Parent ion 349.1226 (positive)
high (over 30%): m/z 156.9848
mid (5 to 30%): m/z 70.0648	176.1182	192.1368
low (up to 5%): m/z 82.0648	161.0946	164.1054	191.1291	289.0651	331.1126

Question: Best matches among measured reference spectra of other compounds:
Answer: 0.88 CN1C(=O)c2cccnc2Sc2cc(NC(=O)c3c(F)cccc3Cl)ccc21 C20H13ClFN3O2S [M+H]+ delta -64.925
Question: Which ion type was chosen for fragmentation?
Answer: [M+H]+
Question: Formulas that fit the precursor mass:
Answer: C17H18ClFN4O (0.0 ppm), C15H14F2N6O2 (+2.0 ppm), C20H17ClN4 (+3.3 ppm); 47 CHNOPSFCl formulas within 5 ppm
Question: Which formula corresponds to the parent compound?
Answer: C17H18ClFN4O
Question: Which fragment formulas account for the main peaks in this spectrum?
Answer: 192.1368 C10H16N4+, 176.1182 C10H14N3+, 156.9848 C7H3ClFO+
Question: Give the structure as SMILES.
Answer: Cc1cc(CNC(=O)c2ccc(F)cc2Cl)nc(N2CCCC2)n1
Question: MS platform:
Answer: Orbitrap ID-X
Question: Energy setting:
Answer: NCE 60
